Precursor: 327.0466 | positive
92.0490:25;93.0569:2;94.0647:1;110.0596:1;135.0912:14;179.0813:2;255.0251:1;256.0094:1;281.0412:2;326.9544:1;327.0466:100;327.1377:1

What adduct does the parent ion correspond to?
[M+H]+
Neutral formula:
C13H14N2O4S2
Anyone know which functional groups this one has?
carboxylic acid; sulfonamide; pyridine; thiophene
Tentative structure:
CC(C(=O)O)N(Cc1cccnc1)S(=O)(=O)c1ccsc1
Instrument:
Orbitrap ID-X
Collision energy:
20% (normalized)
